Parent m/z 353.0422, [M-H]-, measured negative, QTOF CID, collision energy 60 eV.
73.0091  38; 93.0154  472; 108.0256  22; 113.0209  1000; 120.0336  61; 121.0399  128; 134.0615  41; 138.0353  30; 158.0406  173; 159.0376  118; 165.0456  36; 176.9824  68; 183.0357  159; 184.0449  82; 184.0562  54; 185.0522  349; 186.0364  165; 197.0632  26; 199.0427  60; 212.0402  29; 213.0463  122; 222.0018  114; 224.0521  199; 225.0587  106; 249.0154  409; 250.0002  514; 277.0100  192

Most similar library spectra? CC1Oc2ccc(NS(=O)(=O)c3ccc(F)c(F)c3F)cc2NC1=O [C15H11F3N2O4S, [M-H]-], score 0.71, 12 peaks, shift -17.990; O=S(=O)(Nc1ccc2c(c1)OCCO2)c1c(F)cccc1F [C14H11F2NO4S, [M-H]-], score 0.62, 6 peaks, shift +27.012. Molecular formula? C15H12F2N2O4S. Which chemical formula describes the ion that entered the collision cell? C15H11F2N2O4S-. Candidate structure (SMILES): CC1Oc2ccc(NS(=O)(=O)c3ccc(F)cc3F)cc2NC1=O.
